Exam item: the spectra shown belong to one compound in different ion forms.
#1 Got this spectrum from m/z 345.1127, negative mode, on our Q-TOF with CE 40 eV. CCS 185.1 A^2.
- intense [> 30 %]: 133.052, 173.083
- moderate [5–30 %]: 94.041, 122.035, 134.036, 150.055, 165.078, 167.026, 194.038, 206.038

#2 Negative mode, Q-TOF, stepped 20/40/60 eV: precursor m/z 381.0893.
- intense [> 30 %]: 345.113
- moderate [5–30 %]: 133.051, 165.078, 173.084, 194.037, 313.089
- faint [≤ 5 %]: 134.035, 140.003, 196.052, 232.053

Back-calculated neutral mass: 346.1200 from 345.1127 as [M-H]-; 346.1199 from 381.0893 as [M+Cl]-.
{"formula": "C17H19ClN4O2", "fragments": "from the [M+Cl]- precursor, 345.113 C17H18ClN4O2-, 173.084 C9H9N4-, 165.078 C7H9N4O-, 134.035 C6H4N3O-, 133.051 C6H5N4-", "smiles": "COC1CC(c2ncn[nH]2)N(CC2=Cc3cc(Cl)ccc3OC2)C1", "name": "5-[(2S,4R)-1-[(6-chloro-2H-chromen-3-yl)methyl]-4-methoxypyrrolidin-2-yl]-1H-1,2,4-triazole"}
